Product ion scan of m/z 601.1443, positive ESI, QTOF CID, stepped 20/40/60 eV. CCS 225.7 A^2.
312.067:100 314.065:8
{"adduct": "[2M+Na]+", "formula": "C15H15NO3S"}
